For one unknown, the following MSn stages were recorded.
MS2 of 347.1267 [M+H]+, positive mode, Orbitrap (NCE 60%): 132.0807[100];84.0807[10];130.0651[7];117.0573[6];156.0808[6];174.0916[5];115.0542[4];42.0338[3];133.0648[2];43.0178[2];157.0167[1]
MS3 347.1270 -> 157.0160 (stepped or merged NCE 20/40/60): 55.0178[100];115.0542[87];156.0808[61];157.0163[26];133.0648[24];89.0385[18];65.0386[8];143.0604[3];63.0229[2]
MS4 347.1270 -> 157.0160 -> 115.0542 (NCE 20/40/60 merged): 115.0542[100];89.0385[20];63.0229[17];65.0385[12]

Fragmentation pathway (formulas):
C17H20ClN4O2+ -(C11H14N2O)-> C6H6ClN2O+
- Which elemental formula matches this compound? C17H19ClN4O2
- Identify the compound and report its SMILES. N1(C(C)=O)CCC(NC(=O)CCn2cc(Cl)cn2)c2ccccc21
